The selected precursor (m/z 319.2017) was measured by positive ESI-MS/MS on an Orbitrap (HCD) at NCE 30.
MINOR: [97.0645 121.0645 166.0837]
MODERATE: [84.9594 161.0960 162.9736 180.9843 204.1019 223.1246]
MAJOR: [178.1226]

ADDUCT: [M+H]+
CANDIDATE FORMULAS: C18H26N2O3 (+0.3 ppm), C8H24F2N8O3 (+1.5 ppm), C15H27FN2O4 (-3.3 ppm), C12H27N6O2P (+3.5 ppm), C13H26F4N2O2 (+4.3 ppm); 9 CHNOPSFCl formulas within 5 ppm
FORMULA: C18H26N2O3
FRAGMENTS: 204.1019 C12H14NO2+, 178.1226 C11H16NO+, 161.0960 C11H13O+, 121.0645 C8H9O+, 97.0645 C6H9O+
SMILES: COc1ccccc1C1CCN(C(=O)NC2CCC(O)CC2)C1
